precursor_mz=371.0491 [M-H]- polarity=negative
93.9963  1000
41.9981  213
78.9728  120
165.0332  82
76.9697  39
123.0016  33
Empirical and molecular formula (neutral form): C13H16N4O5S2
Resolved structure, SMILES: CS(=O)(=O)NC(=O)CCNC(=O)CCc1nc(-c2ccsc2)no1
Instrument: Orbitrap ID-X
CE: NCE 60%
